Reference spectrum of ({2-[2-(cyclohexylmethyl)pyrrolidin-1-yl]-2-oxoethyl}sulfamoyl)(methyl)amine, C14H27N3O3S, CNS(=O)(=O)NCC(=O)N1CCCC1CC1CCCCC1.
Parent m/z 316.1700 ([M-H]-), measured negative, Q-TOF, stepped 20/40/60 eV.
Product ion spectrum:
63.963   5 O2S-; 64.970   7 HO2S-; 93.997   100 CH4NO2S-; 316.171   58 C14H26N3O3S-
Collision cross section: 178.3
